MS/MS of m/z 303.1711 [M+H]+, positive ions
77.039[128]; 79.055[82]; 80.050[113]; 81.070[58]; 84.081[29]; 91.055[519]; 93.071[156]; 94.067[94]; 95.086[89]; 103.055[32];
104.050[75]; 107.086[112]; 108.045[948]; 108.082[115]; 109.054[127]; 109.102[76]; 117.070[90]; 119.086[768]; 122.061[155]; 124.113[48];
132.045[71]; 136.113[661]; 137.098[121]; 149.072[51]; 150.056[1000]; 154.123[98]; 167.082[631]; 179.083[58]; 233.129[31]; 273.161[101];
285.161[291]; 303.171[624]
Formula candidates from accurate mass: C9H24ClFN6O2 (+1.6 ppm), C17H22N2O3 (+2.6 ppm), C11H24F2N2O5 (-5.0 ppm), C17H25ClF2 (+8.4 ppm), C12H20F2N6O (-9.4 ppm); 21 CHNOPSFCl formulas within 10 ppm
State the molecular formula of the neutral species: C17H22N2O3
Formula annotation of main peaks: 285.161 C17H21N2O2+; 167.082 C8H11N2O2+; 150.056 C8H8NO2+; 136.113 C9H14N+; 119.086 C9H11+; 108.045 C6H6NO+; 93.071 C7H9+; 91.055 C7H7+
Can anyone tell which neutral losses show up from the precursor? H2O (water) to 285.161
Assigned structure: O=C(CCc1ccc(=O)[nH]c1)NCC12CC1COC21CCC1
Which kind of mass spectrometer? Bruker timsTOF Pro 2
CE: 20/40/60 eV combined
CCS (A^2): 171.0
